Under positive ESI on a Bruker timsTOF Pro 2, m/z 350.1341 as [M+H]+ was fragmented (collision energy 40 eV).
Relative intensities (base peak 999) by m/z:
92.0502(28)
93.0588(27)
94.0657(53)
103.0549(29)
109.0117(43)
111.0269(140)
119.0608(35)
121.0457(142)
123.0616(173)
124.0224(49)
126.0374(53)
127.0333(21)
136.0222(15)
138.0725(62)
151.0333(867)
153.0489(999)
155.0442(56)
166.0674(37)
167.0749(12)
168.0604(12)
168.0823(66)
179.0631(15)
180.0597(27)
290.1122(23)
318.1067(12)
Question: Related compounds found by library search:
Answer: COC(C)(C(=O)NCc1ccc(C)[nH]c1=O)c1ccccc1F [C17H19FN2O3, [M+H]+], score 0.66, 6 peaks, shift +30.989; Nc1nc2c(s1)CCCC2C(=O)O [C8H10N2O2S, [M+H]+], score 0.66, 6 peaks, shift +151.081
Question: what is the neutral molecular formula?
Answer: C17H20FN3O2S
Question: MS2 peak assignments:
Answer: 168.0823 C9H11FNO+; 123.0616 C8H8F+; 121.0457 C8H6F+
Question: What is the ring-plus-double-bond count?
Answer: 9
Question: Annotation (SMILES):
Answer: COC(C)(C(=O)NC1CCc2nc(N)sc2C1)c1ccccc1F
